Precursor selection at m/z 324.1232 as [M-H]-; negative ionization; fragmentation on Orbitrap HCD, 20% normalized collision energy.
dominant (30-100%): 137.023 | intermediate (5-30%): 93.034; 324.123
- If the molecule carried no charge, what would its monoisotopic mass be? 325.1314
- Predicted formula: C19H19NO4
- RDBE: 11
- Groups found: carboxylic acid, amide, benzene ring
- Tentative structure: O=C(O)c1ccc(OCCNC(=O)C2CCc3ccccc32)cc1
